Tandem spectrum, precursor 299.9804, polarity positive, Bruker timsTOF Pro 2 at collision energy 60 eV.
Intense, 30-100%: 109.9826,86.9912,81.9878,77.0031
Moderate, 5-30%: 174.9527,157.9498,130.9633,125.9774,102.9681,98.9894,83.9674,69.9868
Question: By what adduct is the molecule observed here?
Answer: [M+H]+
Question: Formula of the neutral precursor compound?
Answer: C8H7F2NO5S2
Question: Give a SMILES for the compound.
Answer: O=C(O)CNC(=O)c1sccc1S(=O)(=O)C(F)F
